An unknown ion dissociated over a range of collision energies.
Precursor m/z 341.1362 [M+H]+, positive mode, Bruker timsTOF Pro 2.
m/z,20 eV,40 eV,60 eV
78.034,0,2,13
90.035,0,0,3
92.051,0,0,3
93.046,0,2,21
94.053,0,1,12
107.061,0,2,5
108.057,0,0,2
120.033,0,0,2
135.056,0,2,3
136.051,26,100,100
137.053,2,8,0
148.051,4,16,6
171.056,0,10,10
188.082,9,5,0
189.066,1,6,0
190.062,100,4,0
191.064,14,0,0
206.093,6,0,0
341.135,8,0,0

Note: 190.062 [C9H8N3O2+] is the top peak at low CE, replaced by 136.051 [C6H6N3O+] once the energy is high.
Peak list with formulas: 190.062 C9H8N3O2+, 171.056 C10H7N2O+, 148.051 C7H6N3O+, 136.051 C6H6N3O+. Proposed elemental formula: C16H16N6O3. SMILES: NC(=O)Nc1ccc(NC(=O)CCn2nc3ccccn3c2=O)cc1.
